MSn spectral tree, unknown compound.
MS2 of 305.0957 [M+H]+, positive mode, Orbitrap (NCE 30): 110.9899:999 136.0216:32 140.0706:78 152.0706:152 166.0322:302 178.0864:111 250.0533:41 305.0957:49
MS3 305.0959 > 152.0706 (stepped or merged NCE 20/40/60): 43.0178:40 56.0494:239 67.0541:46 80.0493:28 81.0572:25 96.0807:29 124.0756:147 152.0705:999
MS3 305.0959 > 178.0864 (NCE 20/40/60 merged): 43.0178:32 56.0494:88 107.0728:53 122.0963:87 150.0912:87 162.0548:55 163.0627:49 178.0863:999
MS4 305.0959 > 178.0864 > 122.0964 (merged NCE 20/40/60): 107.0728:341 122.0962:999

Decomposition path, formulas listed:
C15H17N2O3S+ -(C7H7NOS)-> C8H10NO2+
C15H17N2O3S+ -(C5H5NOS)-> C10H12NO2+ -(C2O2)-> C8H12N+
1. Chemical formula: C15H16N2O3S
2. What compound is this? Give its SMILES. c1(=O)cc(OC2CN(C(=O)c3cccs3)C2)cc(C)n1C
